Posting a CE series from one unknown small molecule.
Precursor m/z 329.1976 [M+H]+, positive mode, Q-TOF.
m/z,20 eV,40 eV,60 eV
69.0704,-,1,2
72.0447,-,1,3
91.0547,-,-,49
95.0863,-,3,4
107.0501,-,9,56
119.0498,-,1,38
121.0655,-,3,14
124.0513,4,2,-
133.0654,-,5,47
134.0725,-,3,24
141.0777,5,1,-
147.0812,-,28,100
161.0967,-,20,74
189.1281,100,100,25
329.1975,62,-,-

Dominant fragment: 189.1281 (C13H17O+) at low energy, 147.0812 (C10H11O+) at high energy.
{"formula": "C18H24N4O2", "smiles": "CCC(NC(=O)CCn1cncn1)c1ccc2c(c1)CC(C)(C)O2"}
